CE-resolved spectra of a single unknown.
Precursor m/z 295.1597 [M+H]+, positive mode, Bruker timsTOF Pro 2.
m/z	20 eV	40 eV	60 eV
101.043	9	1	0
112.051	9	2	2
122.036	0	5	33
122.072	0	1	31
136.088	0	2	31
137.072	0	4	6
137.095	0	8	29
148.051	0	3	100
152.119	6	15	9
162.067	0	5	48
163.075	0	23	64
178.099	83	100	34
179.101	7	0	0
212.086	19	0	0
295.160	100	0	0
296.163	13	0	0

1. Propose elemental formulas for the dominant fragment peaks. 178.099 C9H12N3O+, 163.075 C8H9N3O+, 162.067 C8H8N3O+, 152.119 C8H14N3+, 136.088 C7H10N3+, 122.036 C5H4N3O+
2. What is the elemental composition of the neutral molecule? C14H22N4OS
3. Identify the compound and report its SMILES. c1(NC(=O)NCC2(SC)CC2)cnc(C(C)(C)C)nc1
